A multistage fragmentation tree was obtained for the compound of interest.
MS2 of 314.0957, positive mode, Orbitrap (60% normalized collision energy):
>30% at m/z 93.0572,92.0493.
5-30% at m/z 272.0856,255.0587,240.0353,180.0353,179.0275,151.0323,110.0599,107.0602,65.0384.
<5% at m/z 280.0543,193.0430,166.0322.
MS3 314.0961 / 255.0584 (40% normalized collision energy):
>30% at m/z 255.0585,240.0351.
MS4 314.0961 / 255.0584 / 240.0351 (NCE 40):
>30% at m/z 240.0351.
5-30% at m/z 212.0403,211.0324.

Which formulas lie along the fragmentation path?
C16H16N3O2S+, minus C2H5NO gives C14H11N2OS+, minus CH3 gives C13H8N2OS+
Q: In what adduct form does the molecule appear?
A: [M+H]+
Q: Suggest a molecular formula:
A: C16H15N3O2S
Q: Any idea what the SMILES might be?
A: COc1cccc2sc(N(Cc3cccnc3)C(C)=O)nc12
